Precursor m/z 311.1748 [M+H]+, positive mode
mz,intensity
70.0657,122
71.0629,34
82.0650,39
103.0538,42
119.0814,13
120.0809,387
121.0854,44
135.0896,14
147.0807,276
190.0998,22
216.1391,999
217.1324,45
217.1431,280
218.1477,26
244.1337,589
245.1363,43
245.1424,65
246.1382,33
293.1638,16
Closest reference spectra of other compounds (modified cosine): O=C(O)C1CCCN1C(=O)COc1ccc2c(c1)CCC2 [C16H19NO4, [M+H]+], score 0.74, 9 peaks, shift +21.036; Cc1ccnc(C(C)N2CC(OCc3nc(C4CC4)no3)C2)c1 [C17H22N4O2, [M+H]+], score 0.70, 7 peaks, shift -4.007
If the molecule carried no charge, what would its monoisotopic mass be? 310.1681
Formula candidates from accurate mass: C19H22N2O2 (-1.9 ppm), C10H24FN6O2P (-2.3 ppm), C12H27N2O5P (+5.7 ppm), C18H27ClO2 (-7.8 ppm); 25 CHNOPSFCl formulas within 10 ppm
Formula: C19H22N2O2
What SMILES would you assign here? O=C(COc1ccc2c(c1)CCC2)N1CCCC1c1ccc[nH]1
Title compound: 2-(2,3-dihydro-1H-inden-5-yloxy)-1-[2-(1H-pyrrol-2-yl)pyrrolidin-1-yl]ethan-1-one
Instrument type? Bruker timsTOF Pro 2
CE: 20 eV
CCS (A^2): 177.5
